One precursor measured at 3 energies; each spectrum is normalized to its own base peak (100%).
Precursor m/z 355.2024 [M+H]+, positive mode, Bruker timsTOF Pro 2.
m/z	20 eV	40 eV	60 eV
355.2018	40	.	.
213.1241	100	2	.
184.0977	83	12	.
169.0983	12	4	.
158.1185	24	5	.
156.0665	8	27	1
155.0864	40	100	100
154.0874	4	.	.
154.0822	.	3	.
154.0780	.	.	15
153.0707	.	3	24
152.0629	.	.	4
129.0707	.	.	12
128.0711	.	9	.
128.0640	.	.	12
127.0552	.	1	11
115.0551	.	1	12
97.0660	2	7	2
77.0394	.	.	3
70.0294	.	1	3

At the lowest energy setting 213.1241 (C10H17N2O3+) is the base peak; at the highest, 155.0864 (C12H11+) is.
fragments: 213.1241 C10H17N2O3+; 184.0977 C9H14NO3+; 169.0983 C8H13N2O2+; 158.1185 C8H16NO2+; 156.0665 C7H10NO3+; 155.0864 C12H11+; 154.0780 C12H10+; 153.0707 C12H9+
formula: C21H26N2O3
smiles: Cc1ccc(CNC(=O)N2CCOC3(CCOCC3)C2)c2ccccc12
